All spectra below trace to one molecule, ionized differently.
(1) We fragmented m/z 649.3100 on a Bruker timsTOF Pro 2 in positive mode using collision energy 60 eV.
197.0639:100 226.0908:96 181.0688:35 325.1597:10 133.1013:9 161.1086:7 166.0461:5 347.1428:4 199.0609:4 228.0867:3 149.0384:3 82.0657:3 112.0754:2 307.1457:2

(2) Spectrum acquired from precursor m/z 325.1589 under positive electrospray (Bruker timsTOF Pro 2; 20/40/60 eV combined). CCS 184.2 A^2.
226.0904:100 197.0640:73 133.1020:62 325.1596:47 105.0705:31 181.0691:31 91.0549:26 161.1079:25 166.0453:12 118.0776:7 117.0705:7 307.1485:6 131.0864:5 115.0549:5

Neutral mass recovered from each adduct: 324.1514 from 649.3100 as [2M+H]+, 324.1516 from 325.1589 as [M+H]+.
1. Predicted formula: C16H24N2O3S
2. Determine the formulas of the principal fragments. from the [M+H]+ precursor, 226.0904 C11H16NO2S+; 197.0640 C10H13O2S+; 181.0691 C10H13OS+; 166.0453 C9H10OS+; 133.1020 C10H13+
3. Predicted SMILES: c1cc(S(=O)(=O)NCCC(=O)NCC=C)ccc1C(C)(C)C
